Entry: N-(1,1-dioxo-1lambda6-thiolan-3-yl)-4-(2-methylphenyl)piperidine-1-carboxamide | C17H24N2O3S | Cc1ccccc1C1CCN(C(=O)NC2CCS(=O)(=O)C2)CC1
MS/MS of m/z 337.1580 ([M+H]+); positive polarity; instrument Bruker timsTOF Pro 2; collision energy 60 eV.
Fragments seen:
	91.0550;19.2 "C7H7+"
	105.0707;100.0 "C8H9+"
	115.0551;14.4 "C9H7+"
	117.0707;20.2 "C9H9+"
	129.0709;33.3 "C10H9+"
	131.0864;22.2 "C10H11+"
	144.0942;19.8 "C11H12+"
